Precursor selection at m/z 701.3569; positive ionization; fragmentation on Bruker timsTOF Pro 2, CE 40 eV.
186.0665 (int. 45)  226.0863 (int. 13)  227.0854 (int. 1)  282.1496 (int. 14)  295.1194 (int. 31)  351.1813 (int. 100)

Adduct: [2M+H]+
Formula: C20H22N4O2
Fragments: 351.1813 C20H23N4O2+, 295.1194 C16H15N4O2+, 282.1496 C18H20NO2+, 226.0863 C14H12NO2+, 186.0665 C10H8N3O+
Rdbe: 12
Smiles: CC(C)(C)c1ccc(O)c(NC(=O)c2cccc(Cn3cncn3)c2)c1
